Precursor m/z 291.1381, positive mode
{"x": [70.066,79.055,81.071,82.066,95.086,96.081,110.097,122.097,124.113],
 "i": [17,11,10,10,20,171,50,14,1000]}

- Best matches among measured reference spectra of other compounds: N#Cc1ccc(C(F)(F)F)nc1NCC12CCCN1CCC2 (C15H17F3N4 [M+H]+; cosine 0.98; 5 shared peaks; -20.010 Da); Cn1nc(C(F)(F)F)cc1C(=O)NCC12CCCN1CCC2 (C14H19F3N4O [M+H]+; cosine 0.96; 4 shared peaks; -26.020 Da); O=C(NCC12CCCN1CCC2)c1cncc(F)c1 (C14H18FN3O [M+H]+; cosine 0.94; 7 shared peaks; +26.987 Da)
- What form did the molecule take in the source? [M+H]+
- What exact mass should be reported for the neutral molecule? 290.1298
- Determine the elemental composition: C15H19ClN4
- Give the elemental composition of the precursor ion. C15H20ClN4+
- Assign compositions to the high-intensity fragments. 124.113 C8H14N+, 110.097 C7H12N+, 96.081 C6H10N+
- What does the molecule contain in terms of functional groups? tertiary amine, nitrile, pyridine, pyrrolidine, aryl chloride
- Tentative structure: Cc1nc(NCC23CCCN2CCC3)c(Cl)cc1C#N
- MS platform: Bruker timsTOF Pro 2
- CE: 40 eV
